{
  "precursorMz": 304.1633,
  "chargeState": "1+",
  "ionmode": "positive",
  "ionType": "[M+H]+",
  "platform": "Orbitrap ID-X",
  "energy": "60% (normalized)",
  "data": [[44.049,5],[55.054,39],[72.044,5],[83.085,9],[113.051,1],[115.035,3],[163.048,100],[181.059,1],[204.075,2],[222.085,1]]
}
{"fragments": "163.048 C6H6F3N2+; 83.085 C6H11+; 72.044 C3H6NO+; 55.054 C4H7+; 44.049 C2H6N+", "formula": "C14H20F3N3O", "smiles": "Cc1cc(C(F)(F)F)nn1CC(=O)N(C)C1CCCCC1"}
